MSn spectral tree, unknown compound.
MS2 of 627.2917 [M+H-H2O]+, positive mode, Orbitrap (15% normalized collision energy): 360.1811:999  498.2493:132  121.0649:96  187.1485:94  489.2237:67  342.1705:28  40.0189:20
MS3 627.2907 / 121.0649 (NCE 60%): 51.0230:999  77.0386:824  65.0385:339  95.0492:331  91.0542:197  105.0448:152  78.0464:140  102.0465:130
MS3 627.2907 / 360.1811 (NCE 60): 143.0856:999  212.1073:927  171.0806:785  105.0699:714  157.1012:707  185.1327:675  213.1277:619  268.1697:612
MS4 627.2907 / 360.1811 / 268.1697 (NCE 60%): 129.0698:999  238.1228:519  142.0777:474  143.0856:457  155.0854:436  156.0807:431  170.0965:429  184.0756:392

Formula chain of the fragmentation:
C33H43N2O10+, minus C25H34N2O9 gives C8H9O+
C33H43N2O10+, minus C13H17NO5 gives C20H26NO5+
1. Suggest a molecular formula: C33H44N2O11
2. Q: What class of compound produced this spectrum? Organic acids and derivatives > Carboxylic acids and derivatives > Pentacarboxylic acids and derivatives
3. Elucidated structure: CC=CC=CC=CC(=O)OC1C(NC(CCC(=O)O)C(=O)O)C2=C(C(=O)N(C(CCC(=O)O)C(=O)O)C2)C2(C)CCCC(C)(C)C12
